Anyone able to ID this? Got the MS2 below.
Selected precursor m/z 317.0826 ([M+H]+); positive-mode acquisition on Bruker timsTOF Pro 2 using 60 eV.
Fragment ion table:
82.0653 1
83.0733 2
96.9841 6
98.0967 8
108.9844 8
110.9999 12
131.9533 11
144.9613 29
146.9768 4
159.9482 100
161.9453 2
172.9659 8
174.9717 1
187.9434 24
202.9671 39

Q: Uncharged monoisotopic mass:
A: 316.0745
Q: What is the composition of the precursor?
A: C14H19Cl2N2O2+
Q: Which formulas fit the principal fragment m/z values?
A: 202.9671 C8H5Cl2O2+, 187.9434 C7H2Cl2O2+, 159.9482 C6H2Cl2O+, 144.9613 C6H3Cl2+, 110.9999 C6H4Cl+
Q: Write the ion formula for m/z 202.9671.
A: C8H5Cl2O2+
Q: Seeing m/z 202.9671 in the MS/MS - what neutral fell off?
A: C6H14N2
Q: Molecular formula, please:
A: C14H18Cl2N2O2
Q: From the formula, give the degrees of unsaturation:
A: 6
Q: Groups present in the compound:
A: amide; methoxy; tertiary amine; benzene ring; aryl chloride
Q: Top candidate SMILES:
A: COc1cc(Cl)c(Cl)cc1C(=O)NC1CC(N(C)C)C1
